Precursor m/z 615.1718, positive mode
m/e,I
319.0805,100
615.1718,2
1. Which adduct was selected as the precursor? [2M+Na]+
2. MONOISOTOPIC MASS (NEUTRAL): 296.0909
3. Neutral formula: C15H12N4O3
4. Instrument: Bruker timsTOF Pro 2
5. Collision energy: 20 eV
6. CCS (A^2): 223.5
